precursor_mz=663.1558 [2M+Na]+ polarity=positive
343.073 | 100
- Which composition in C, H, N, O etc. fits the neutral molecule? C15H16N2O4S
- Instrument: Bruker timsTOF Pro 2
- Collision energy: 40 eV
- CCS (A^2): 237.9
